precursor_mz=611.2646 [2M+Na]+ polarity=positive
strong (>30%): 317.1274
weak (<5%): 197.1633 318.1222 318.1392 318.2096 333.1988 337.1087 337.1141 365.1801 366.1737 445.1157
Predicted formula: C15H19FN2O3. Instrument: Bruker timsTOF Pro 2. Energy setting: 20/40/60 eV combined. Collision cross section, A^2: 238.8.
